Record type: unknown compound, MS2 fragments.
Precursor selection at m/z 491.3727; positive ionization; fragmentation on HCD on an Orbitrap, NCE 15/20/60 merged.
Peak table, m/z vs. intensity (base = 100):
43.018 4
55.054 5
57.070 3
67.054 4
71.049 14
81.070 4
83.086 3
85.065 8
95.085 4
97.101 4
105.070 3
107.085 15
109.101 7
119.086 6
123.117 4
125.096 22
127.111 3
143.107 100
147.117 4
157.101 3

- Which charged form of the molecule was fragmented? [M+H]+
- Elemental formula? C30H50O5
- Structural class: Lipids and lipid-like molecules > Prenol lipids > Terpene glycosides
- What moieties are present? alcohol, steroid-type tetracycle
- Which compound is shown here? Cycloastragenol
- Inferred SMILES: CC(C)(O)C1CCC(C)(C2C(O)CC3(C)C4CC(O)C5C(C)(C)C(O)CCC56CC46CCC23C)O1
